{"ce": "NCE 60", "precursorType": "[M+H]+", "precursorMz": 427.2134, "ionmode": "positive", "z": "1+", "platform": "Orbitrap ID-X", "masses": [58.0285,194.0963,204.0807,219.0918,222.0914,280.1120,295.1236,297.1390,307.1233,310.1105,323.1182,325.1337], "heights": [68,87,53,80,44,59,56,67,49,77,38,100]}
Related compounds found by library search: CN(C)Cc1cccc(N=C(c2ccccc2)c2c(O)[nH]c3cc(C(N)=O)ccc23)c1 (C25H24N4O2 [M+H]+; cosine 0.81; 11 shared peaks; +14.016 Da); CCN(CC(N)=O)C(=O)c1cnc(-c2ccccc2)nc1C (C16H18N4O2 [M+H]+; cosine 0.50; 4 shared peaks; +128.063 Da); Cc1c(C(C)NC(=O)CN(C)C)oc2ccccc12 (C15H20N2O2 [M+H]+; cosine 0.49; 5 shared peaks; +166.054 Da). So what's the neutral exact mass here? 426.2056. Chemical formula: C26H26N4O2. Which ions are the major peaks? 325.1337 C22H17N2O+; 310.1105 C21H14N2O+; 297.1390 C21H17N2+; 295.1236 C21H15N2+; 219.0918 C15H11N2+; 204.0807 C15H10N+; 194.0963 C14H12N+; 58.0285 C2H4NO+. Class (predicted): Indoles and derivatives / Indolecarboxylic acids and derivatives. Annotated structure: CNC(=O)c1ccc2c(C(=Nc3cccc(CN(C)C)c3)c3ccccc3)c(O)[nH]c2c1. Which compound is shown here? MEK inhibitor.
